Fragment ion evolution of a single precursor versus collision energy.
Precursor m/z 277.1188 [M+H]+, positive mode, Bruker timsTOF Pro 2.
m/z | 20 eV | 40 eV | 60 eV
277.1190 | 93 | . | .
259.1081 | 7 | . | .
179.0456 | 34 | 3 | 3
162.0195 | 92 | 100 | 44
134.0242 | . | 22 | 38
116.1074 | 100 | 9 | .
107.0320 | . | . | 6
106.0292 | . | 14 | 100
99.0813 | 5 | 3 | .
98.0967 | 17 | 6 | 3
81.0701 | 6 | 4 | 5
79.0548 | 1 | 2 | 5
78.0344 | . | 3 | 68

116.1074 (C6H14NO+) is most intense at low collision energy but is overtaken by 106.0292 (C6H4NO+) at high collision energy.
{"formula": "C14H16N2O4", "smiles": "O1CCC(NC(=O)c2ccc3oc(=O)[nH]c3c2)C1(C)C"}
